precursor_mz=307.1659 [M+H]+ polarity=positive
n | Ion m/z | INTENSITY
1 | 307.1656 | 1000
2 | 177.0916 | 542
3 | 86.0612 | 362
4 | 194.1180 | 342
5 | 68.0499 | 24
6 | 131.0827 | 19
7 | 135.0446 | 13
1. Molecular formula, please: C16H22N2O4
2. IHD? 7
3. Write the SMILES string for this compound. CC(C)(CNC(=O)C1CC(O)CN1)c1ccc2c(c1)OCO2
4. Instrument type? Bruker timsTOF Pro 2
5. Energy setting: 20 eV
6. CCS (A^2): 243.8
